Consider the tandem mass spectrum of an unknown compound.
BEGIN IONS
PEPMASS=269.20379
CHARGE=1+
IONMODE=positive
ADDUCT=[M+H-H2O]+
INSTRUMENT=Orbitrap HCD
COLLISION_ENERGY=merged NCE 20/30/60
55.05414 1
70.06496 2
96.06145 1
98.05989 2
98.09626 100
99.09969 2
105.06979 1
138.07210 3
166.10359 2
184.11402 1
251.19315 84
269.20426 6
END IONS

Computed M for [M+H-H2O]+: 269.20379 + 17.0033 = 286.2071
Elemental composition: C13H27BN2O4, +2.4 ppm, RDBE 2.
The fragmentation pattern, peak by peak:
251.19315 C13H24BN2O2+, loss of water (H2O)
98.09626 C6H12N+, loss of C7H14BNO3
The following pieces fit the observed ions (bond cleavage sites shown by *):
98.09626 *CN1CCCCC1
The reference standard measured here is Arginase inhibitor 1, C13H27BN2O4, NC(CCCCB(O)O)(CCN1CCCCC1)C(=O)O.
